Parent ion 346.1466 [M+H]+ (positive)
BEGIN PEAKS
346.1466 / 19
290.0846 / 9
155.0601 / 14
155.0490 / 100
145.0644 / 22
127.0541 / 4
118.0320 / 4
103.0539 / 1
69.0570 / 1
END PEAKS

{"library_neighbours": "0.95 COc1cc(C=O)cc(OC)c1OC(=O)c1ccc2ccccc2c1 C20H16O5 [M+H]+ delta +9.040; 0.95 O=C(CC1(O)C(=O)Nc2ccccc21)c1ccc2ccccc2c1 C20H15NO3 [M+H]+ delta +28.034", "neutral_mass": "345.1399", "candidate_formulas": "C14H24ClN5OS (+0.9 ppm), C12H17F6N5 (+1.5 ppm), C19H23NO3S (-1.6 ppm); 31 CHNOPSFCl formulas within 5 ppm", "formula": "C19H23NO3S", "neutral_losses": "C4H8 (butene) to 290.0846", "groups": "amide; sulfone; benzene ring; pyrrolidine", "smiles": "CC(C)(C)S(=O)(=O)C1CCN(C(=O)c2ccc3ccccc3c2)C1", "instrument": "Orbitrap ID-X", "collision_energy": "stepped or merged NCE 20/30/60"}
